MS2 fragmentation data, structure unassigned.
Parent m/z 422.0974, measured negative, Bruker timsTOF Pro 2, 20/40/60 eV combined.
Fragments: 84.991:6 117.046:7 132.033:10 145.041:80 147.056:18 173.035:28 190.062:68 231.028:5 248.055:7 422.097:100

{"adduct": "[M-H]-", "formula": "C19H16F3N3O5", "smiles": "OC(=O)CC(NC(=O)Cn1c(=O)[nH]c2ccccc21)c1ccc(OC(F)(F)F)cc1"}
